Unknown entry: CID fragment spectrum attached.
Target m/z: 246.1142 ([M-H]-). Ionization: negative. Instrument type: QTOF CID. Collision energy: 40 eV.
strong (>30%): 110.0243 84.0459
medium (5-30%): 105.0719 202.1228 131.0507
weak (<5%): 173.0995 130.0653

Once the [M-H]- adduct is accounted for, M = 246.1142 + 1.0073 = 247.1215 Da.
9 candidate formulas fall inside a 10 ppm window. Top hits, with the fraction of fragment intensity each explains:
C11H18FNO4 -2.1 ppm, 87%
C14H17NO3 +2.6 ppm, 100%
C8H18N5O2P +6.7 ppm, 99%
C7H14FN7O2 +8.8 ppm, 100%
Equal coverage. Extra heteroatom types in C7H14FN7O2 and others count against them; C14H17NO3 stands (+2.6 ppm, RDBE 7).
Peak-by-peak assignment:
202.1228 C13H16NO-, loss of carbon dioxide (CO2)
131.0507 C9H7O-, loss of C5H9NO2
110.0243 C5H4NO2-, loss of C9H12O
105.0719 C8H9-, loss of C6H7NO3
84.0459 C4H6NO-, loss of C10H10O2
The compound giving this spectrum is 2-{[2-(4-methylphenyl)ethyl]carbamoyl}cyclopropane-1-carboxylic acid, C14H17NO3, SMILES Cc1ccc(CCNC(=O)C2CC2C(=O)O)cc1.
